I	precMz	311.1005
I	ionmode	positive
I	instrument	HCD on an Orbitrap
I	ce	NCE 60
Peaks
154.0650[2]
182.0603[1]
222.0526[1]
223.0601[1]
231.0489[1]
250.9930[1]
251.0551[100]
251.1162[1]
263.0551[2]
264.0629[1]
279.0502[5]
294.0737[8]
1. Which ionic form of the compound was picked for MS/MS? [M+H]+
2. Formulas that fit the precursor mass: C15H13F3N2O2 (+1.0 ppm), C10H16F6N2S (-2.0 ppm), C13H24ClO2PS (+2.9 ppm); 33 CHNOPSFCl formulas within 5 ppm
3. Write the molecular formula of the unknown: C15H13F3N2O2
4. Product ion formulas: 294.0737 C15H11F3NO2+, 279.0502 C14H8F3NO2+, 251.0551 C13H8F3NO+
5. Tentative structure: COc1ccc(Nc2cccc(C(F)(F)F)c2)c(C(N)=O)c1
